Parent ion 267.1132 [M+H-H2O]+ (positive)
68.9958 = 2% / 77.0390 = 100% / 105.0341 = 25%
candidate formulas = C16H16N2O3 (+1.4 ppm), C13H20ClF3O (+3.6 ppm), C12H20F3O2P (+4.2 ppm), C10H18F2N2O5 (-6.7 ppm), C9H13FN8O2 (+6.8 ppm); 33 CHNOPSFCl formulas within 10 ppm
formula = C16H16N2O3
diagnostic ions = 105.0341 = benzoyl, 77.0390 = phenyl
smiles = c1ccccc1C(=O)Nc1ccccc1NC(=O)COC
name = N-[2-(2-methoxyacetamido)phenyl]benzamide
instrument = Bruker timsTOF Pro 2
collision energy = 60 eV
ccs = 157.3
